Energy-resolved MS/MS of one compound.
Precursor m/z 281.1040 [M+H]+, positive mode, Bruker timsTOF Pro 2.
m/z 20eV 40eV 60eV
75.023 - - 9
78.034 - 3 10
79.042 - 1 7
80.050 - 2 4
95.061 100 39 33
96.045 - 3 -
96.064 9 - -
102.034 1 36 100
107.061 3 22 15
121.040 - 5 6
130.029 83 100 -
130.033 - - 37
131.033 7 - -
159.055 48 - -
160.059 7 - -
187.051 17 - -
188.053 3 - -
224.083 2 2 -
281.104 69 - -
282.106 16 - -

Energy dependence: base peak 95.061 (C5H7N2+) at low CE -> 102.034 (C7H4N+) at high CE.
FRAGMENTS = 187.051 C10H7N2O2+, 159.055 C9H7N2O+, 130.029 C8H4NO+, 107.061 C6H7N2+, 102.034 C7H4N+, 95.061 C5H7N2+
FORMULA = C15H12N4O2
SMILES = N#Cc1ccc(C(=O)NCC(=O)Nc2cccnc2)cc1
